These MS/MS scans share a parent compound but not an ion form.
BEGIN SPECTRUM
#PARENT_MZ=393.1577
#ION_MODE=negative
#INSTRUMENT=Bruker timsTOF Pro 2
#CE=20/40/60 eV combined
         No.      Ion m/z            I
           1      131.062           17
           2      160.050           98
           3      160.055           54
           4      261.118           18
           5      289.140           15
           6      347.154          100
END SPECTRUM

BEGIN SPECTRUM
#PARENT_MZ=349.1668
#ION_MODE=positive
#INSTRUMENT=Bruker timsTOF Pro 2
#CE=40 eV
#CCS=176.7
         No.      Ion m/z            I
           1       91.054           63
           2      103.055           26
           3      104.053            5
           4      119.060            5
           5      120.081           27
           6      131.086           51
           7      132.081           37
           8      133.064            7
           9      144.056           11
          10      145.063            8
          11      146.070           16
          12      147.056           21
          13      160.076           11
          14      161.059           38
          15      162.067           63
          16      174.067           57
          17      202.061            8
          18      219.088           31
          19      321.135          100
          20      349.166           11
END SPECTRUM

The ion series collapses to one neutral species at 348.1595 from 393.1577 as [M+HCOO]-, 348.1595 from 349.1668 as [M+H]+.
Which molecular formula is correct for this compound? C20H20N4O2. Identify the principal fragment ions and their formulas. from the [M+H]+ precursor, 321.135 C18H17N4O2+; 174.067 C9H8N3O+; 162.067 C8H8N3O+; 131.086 C10H11+; 91.054 C7H7+. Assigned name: N-(1-phenylcyclobutyl)-2-[3-(1H-1,2,4-triazol-1-yl)phenoxy]acetamide. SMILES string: O=C(COc1cccc(-n2cncn2)c1)NC1(c2ccccc2)CCC1.
